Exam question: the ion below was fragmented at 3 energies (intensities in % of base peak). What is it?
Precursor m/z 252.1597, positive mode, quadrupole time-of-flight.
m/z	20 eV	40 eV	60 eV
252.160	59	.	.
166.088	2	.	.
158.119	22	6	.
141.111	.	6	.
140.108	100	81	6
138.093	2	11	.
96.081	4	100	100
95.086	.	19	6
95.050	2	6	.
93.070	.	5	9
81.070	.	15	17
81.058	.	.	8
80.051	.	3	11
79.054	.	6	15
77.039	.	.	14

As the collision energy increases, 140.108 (C8H14NO+) gives way to 96.081 (C6H10N+) as the dominant ion.
Adduct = [M+H]+
Fragments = 158.119 C8H16NO2+, 140.108 C8H14NO+, 138.093 C8H12NO+, 96.081 C6H10N+, 95.086 C7H11+, 81.070 C6H9+, 80.051 C5H6N+, 79.054 C6H7+
Formula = C14H21NO3
Smiles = O=C(O)CCC1CCCN(C(=O)C2CC=CC2)C1
